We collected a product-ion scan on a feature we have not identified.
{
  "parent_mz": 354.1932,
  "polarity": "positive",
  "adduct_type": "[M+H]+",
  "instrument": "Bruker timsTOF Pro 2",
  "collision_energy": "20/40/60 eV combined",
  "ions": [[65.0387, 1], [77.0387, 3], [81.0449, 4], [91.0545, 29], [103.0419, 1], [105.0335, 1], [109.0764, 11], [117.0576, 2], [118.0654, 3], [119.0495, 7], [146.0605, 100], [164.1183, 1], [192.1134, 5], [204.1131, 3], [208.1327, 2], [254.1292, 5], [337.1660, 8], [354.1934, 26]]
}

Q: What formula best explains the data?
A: C19H23N5O2
Q: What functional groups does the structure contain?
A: lactam; methoxy; secondary amine; nitrile; benzene ring; pyrazole
Q: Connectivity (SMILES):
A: CCn1nccc1C1NC(=O)CCC1NCc1ccc(OC)c(C#N)c1
